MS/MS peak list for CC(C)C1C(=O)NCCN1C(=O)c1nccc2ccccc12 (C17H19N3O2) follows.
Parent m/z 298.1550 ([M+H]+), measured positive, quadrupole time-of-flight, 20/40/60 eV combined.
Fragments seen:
298.1558; 29 [C17H20N3O2+] | 270.1610; 33 [C16H20N3O+] | 252.1494; 7 [C16H18N3+] | 199.0870; 45 [C12H11N2O+] | 156.0449; 5 [C10H6NO+] | 155.0608; 22 [C10H7N2+] | 128.0498; 100 [C9H6N+] | 101.0386; 7
CCS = 165.6
